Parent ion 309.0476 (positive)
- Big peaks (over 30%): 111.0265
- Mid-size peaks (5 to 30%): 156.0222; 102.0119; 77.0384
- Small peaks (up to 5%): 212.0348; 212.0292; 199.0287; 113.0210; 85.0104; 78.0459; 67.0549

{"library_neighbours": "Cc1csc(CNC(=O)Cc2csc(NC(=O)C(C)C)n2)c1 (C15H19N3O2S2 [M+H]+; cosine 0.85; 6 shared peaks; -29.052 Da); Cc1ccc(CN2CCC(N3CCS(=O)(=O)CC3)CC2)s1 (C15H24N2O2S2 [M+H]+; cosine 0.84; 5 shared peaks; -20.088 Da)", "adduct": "[M+H-NH3]+", "formula": "C12H15N5O2S2", "fragments": "156.0222 C5H6N3OS+, 111.0265 C6H7S+, 102.0119 C2H4N3S+", "groups": "amide; imide; urea; thioether; thiophene", "smiles": "NC(=O)NC(=O)CCSc1nncn1CCc1cccs1", "name": "[3-({4-[2-(thiophen-2-yl)ethyl]-4H-1,2,4-triazol-3-yl}sulfanyl)propanoyl]urea", "instrument": "Bruker timsTOF Pro 2", "collision_energy": "stepped 20/40/60 eV", "ccs": "160.6"}
